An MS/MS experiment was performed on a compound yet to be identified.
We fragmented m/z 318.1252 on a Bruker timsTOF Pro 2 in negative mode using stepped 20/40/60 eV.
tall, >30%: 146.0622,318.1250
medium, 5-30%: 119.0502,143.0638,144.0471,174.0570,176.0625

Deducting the [M-H]- adduct from the precursor gives 318.1252 + 1.0073 = 319.1325 Da.
Accurate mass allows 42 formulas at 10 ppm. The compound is C19H17N3O2 (+1.3 ppm, 13 rings plus double bonds).
How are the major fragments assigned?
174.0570 C10H8NO2-, loss of C9H8N2
146.0622 C9H8NO-, loss of C10H8N2O
144.0471 C9H6NO-, loss of C10H10N2O
143.0638 C9H7N2-, loss of C10H9NO2
119.0502 C8H7O-, loss of C11H9N3O
The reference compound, c12cc(C(C)Nc3ccc4ccccc4n3)ccc1OCC(=O)N2, has the formula C19H17N3O2.
